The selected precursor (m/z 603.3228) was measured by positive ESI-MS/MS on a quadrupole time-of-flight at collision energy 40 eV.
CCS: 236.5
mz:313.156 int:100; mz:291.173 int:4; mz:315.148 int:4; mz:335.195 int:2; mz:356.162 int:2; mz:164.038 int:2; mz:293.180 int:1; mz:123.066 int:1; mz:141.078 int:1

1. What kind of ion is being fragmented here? [2M+Na]+
2. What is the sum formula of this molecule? C13H26N2O3S
3. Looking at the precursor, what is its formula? C26H52N4NaO6S2+
4. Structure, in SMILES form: CC1CC(C)C(C)N(S(=O)(=O)C(C)C(=O)N(C)C)C1
